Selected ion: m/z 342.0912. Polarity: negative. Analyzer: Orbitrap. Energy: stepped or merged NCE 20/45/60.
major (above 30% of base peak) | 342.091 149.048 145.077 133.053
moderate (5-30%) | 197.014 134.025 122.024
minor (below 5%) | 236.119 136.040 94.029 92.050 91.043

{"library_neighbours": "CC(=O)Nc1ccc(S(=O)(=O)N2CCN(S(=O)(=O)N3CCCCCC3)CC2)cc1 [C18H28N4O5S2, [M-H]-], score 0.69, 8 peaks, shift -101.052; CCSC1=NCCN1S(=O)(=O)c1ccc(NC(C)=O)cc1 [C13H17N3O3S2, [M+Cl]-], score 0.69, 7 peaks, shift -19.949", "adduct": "[M-H]-", "formula": "C17H17N3O3S", "fragments": "197.014 C8H7NO3S-, 145.077 C9H9N2-, 133.053 C8H7NO-", "smiles": "CC(=O)Nc1ccc(S(=O)(=O)n2cnc3cc(C)c(C)cc32)cc1"}
